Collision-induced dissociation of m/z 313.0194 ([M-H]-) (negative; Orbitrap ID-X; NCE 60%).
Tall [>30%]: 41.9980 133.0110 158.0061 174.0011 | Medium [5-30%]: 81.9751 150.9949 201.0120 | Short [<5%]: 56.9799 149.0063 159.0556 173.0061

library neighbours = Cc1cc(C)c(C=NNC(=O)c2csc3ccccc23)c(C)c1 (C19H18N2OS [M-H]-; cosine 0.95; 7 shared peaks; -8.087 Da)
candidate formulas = C9H8ClFN8S (+0.5 ppm), C16H11ClN2OS (-4.4 ppm), C10H10ClF3N2O4 (-4.6 ppm); 40 CHNOPSFCl formulas within 5 ppm
formula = C16H11ClN2OS
fragments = 174.0011 C9H4NOS-; 158.0061 C9H4NS-; 133.0110 C8H5S-; 41.9980 CNO-
smiles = Clc1cccc(C=NNC(=O)c2csc3ccccc23)c1
